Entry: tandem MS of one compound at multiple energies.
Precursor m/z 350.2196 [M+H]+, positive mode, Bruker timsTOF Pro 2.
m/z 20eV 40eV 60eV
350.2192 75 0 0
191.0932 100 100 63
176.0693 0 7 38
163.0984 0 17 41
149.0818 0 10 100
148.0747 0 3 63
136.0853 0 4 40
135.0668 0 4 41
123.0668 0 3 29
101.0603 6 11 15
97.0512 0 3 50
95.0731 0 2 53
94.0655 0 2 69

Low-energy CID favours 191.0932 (C9H11N4O+), whereas high-energy CID favours 149.0818 (C7H9N4+).
1. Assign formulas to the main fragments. 191.0932 C9H11N4O+; 163.0984 C8H11N4+; 149.0818 C7H9N4+; 148.0747 C9H10NO+; 135.0668 C6H7N4+; 123.0668 C5H7N4+; 101.0603 C5H9O2+; 97.0512 C3H5N4+
2. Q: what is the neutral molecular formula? C17H27N5O3
3. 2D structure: CC1=C(C(=O)NC(C)CCC(=O)OC(C)C)C(C)n2ncnc2N1C
4. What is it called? propan-2-yl 4-({4,5,7-trimethyl-4H,7H-[1,2,4]triazolo[1,5-a]pyrimidin-6-yl}formamido)pentanoate
